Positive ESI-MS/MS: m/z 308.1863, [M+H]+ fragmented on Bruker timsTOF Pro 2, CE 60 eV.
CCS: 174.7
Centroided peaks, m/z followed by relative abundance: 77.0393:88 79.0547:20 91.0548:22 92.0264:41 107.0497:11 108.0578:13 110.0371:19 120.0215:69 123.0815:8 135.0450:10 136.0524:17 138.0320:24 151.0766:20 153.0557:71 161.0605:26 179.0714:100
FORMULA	C17H25NO4
SMILES	c1(CN2CCCCC(CO)C2)cc(OC)c2c(c1)OCCO2
